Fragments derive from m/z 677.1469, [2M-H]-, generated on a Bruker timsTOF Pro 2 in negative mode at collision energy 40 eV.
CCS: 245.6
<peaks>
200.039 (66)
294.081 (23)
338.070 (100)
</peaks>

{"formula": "C15H17NO6S", "fragments": "338.070 C15H16NO6S-; 294.081 C14H16NO4S-; 200.039 C8H10NO3S-", "smiles": "COCc1cc(C(=O)O)cc(S(=O)(=O)NCc2ccoc2C)c1", "name": "3-(methoxymethyl)-5-{[(2-methylfuran-3-yl)methyl]sulfamoyl}benzoic acid"}
